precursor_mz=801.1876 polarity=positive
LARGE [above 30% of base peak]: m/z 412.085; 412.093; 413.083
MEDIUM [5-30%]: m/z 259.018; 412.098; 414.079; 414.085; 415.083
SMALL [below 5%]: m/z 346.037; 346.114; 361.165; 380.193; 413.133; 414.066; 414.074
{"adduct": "[2M+Na]+", "formula": "C17H19N5O2S2", "instrument": "Bruker timsTOF Pro 2", "collision_energy": "40 eV", "ccs": "271.4"}
